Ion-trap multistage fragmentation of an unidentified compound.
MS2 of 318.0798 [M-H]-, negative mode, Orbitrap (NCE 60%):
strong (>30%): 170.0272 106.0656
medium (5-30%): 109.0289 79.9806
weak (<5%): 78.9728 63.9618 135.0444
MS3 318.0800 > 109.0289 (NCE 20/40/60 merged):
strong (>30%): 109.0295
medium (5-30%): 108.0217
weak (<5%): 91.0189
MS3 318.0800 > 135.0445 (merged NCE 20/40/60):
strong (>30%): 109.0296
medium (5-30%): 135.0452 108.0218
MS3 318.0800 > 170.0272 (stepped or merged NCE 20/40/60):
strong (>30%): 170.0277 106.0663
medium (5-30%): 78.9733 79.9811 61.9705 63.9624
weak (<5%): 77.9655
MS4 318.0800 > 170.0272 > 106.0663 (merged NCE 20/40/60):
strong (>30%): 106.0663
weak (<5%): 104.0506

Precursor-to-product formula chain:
C16H16NO4S- -(C10H11NO2S)-> C6H5O2-
C16H16NO4S- -(C8H9NO2S)-> C8H7O2-
C16H16NO4S- -(C9H8O2)-> C7H8NO2S- -(O2S)-> C7H8N-
formula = C16H17NO4S
smiles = Cc1ccc(S(=O)(=O)NCC2COc3ccccc3O2)cc1
